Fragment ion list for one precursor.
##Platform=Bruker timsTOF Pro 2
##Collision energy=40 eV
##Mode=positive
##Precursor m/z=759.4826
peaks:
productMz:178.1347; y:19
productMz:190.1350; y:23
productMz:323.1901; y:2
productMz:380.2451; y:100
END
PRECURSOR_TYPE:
[2M+H]+
Monoisotopic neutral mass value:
379.2372
Which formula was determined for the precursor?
C44H59N10O2+
Identify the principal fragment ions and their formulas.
380.2451 C22H30N5O+, 190.1350 C11H16N3+, 178.1347 C10H16N3+
Fragment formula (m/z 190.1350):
C11H16N3+
Which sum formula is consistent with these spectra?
C22H29N5O
Calculate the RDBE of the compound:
11
Which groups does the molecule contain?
tertiary amine; urea; benzene ring; pyridine; piperazine
Translate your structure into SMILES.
Cc1ccc2c(c1)CCN(C(=O)NCc1ccc(N3CCN(C)CC3)nc1)C2
